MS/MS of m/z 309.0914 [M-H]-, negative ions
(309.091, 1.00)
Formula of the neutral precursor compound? C14H18N2O4S. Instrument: Orbitrap ID-X. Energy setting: NCE 20.
